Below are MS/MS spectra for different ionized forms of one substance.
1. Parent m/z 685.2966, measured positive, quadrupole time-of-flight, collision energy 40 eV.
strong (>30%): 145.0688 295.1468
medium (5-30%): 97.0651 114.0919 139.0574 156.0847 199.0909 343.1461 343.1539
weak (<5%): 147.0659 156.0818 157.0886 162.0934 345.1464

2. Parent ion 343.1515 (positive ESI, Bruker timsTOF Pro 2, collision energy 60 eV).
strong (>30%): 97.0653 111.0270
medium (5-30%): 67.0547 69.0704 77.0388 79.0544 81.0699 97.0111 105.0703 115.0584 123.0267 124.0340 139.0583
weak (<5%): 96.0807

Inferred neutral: 342.1447 from 685.2966 as [2M+H]+; 342.1442 from 343.1515 as [M+H]+
Formula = C16H26N2O2S2
Fragments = from the [2M+H]+ precursor, 295.1468 C15H23N2O2S+, 145.0688 C7H13OS+, 139.0574 C8H11S+, 114.0919 C6H12NO+, 97.0651 C6H9O+
Smiles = CSC1(CNC(=O)NC(C)Cc2ccc(C)s2)CCOCC1
Name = 1-{[4-(methylsulfanyl)oxan-4-yl]methyl}-3-[1-(5-methylthiophen-2-yl)propan-2-yl]urea
